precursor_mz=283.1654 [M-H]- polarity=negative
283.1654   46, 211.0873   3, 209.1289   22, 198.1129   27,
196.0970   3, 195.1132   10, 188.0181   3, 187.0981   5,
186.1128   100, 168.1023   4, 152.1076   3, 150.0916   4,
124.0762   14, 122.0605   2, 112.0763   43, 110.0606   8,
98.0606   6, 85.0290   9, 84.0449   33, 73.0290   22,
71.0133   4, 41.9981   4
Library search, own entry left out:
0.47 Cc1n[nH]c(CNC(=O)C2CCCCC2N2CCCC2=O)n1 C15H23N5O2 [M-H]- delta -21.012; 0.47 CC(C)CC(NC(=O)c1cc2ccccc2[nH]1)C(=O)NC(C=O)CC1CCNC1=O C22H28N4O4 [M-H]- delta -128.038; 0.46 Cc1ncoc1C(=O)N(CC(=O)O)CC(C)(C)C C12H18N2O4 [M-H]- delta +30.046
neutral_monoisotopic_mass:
284.1736
Elemental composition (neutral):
C14H24N2O4
Precursor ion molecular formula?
C14H23N2O4-
Determine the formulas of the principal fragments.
186.1128 C9H16NO3-; 112.0763 C6H10NO-; 84.0449 C4H6NO-
Candidate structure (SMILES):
CC(O)(CO)CNC(=O)C1CCCN(C(=O)C2CC2)C1
Which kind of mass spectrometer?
Orbitrap ID-X
Which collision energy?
30% (normalized)
